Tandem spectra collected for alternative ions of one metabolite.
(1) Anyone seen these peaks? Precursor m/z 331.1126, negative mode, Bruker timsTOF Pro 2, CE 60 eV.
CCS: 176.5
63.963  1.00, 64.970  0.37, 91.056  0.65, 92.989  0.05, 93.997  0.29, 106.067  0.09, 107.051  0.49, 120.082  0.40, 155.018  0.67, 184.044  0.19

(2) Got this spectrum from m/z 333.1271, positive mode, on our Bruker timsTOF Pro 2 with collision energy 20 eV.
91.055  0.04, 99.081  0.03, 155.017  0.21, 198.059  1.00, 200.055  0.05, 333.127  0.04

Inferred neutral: 332.1199 from 331.1126 as [M-H]-, 332.1198 from 333.1271 as [M+H]+
Which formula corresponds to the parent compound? C17H20N2O3S. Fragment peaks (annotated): from the [M-H]- precursor, 155.018 C7H7O2S-; 120.082 C8H10N-; 93.997 CH4NO2S-; 91.056 C7H7-; 63.963 O2S-. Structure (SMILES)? Cc1ccc(NC(=O)CN(C)S(=O)(=O)c2cccc(C)c2)cc1.
